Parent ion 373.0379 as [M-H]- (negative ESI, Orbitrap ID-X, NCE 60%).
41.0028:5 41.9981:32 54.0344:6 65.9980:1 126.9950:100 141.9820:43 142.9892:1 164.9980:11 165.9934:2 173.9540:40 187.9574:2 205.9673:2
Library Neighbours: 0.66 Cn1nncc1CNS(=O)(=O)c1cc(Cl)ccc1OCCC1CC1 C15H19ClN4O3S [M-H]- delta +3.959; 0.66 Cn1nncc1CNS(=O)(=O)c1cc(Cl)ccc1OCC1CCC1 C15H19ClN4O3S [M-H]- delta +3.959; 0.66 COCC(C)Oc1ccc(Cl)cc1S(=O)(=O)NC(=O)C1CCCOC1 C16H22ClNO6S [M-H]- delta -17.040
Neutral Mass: 374.0452
Formula: C13H15ClN4O5S
Smiles: COCCOc1ccc(Cl)cc1S(=O)(=O)NC(=O)c1cnnn1C
